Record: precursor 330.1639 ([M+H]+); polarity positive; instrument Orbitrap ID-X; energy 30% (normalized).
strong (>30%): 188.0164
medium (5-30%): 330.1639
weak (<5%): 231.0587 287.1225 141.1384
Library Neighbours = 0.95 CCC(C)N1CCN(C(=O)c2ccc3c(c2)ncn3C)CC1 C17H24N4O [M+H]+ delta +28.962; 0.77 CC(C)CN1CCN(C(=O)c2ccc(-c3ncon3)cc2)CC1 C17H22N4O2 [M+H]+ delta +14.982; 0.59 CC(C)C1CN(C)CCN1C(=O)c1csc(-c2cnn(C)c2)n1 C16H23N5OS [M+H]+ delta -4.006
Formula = C18H23N3OS
Fragments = 287.1225 C16H19N2OS+, 231.0587 C12H11N2OS+, 188.0164 C10H6NOS+
Smiles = CC(C)CN1CCN(C(=O)c2ccc(-c3cccs3)nc2)CC1
Name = 1-(2-METHYLPROPYL)-4-[6-(THIOPHEN-2-YL)PYRIDINE-3-CARBONYL]PIPERAZINE
